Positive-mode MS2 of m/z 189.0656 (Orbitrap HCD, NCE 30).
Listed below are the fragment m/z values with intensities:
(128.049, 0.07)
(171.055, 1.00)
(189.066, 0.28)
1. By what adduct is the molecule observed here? [M+H]+
2. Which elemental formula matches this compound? C10H8N2O2
3. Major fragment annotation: 171.055 C10H7N2O+; 128.049 C9H6N+
4. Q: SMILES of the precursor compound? Nc1c(C(=O)O)cnc2ccccc12
